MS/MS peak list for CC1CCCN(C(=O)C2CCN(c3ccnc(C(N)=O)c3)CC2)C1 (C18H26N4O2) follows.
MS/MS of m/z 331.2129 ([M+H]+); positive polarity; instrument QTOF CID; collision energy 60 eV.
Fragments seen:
High (above 30% of base peak): [154.123 [C9H16NO+]; 159.092 [C10H11N2+]; 161.108 [C10H13N2+]; 194.154 [C12H20NO+]]
Mid (5-30%): [98.097 [C6H12N+]; 100.112 [C6H14N+]; 105.045 [C6H5N2+]; 107.060 [C6H7N2+]; 117.057 [C8H7N+]; 131.061 [C8H7N2+]; 132.081 [C9H10N+]; 133.077 [C8H9N2+]; 152.107 [C9H14NO+]; 157.076 [C10H9N2+]; 171.092 [C11H11N2+]; 189.103 [C11H13N2O+]]
Ion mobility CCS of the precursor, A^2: 186.4
